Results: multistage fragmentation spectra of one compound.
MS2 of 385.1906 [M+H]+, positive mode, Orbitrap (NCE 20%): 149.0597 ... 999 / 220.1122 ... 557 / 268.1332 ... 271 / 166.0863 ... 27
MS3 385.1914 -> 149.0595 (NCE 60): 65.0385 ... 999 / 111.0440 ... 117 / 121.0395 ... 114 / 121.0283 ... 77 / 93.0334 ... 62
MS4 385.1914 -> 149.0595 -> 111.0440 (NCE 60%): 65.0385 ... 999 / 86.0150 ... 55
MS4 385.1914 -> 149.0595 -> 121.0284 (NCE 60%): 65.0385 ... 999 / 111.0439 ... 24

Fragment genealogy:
C25H25N2O2+ -(C16H16N2)-> C9H9O2+ -(C3H2)-> C6H7O2+
C25H25N2O2+ -(C16H16N2)-> C9H9O2+ -(C2H4)-> C7H5O2+
Formula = C25H24N2O2
Smiles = CCOc1ccc(C(=O)NCC(c2ccccc2)c2c[nH]c3ccccc23)cc1
